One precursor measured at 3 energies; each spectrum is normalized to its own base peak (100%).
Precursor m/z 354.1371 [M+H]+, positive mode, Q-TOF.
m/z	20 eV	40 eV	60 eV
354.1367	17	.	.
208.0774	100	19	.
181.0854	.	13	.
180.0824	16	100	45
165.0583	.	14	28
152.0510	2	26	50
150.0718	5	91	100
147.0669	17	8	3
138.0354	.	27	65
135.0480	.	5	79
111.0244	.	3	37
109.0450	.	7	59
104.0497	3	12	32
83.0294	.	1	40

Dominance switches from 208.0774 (C11H11FNO2+) to 150.0718 (C9H9FN+) across the collision energy range.
Q: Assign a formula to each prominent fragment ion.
208.0774 C11H11FNO2+; 180.0824 C10H11FNO+; 152.0510 C8H7FNO+; 150.0718 C9H9FN+; 147.0669 C7H7N4+; 138.0354 C7H5FNO+; 135.0480 C8H6FN+; 111.0244 C6H4FO+
Determine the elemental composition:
C18H16FN5O2
Structure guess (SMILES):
CC(C(=O)N1CCOc2cc(F)ccc21)n1nnc(-c2ccccc2)n1
